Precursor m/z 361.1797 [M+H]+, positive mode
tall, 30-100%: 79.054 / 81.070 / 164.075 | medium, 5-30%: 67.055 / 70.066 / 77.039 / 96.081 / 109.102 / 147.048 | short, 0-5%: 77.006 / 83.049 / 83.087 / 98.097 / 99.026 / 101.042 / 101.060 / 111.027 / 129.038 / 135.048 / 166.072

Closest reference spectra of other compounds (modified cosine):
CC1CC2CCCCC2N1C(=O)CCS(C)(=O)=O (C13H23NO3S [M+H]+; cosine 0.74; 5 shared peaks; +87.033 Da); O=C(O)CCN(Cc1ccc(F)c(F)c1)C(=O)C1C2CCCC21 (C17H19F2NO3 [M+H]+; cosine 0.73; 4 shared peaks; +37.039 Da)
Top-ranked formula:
C16H28N2O5S
Enter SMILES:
CC(NC(=O)NCC1CCCCS1(=O)=O)C1CC(C(=O)O)C1(C)C
MS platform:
Bruker timsTOF Pro 2
Collision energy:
60 eV
Collision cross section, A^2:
182.3
